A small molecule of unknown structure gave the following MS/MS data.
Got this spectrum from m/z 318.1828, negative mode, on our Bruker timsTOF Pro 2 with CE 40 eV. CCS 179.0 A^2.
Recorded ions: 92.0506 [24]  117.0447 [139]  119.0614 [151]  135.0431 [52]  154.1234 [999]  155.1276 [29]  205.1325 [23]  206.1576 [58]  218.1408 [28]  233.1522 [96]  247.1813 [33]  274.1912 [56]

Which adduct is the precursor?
[M-H]-
Determine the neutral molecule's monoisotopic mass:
319.1896
What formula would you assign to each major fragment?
274.1912 C16H24N3O-; 154.1234 C9H16NO-; 119.0614 C7H7N2-; 117.0447 C7H5N2-
Suggest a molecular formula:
C17H25N3O3
Anyone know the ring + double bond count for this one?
7
Give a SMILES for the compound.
CC(C)(C(=O)NC1CCCn2nc(C(=O)O)cc21)C1CCCC1
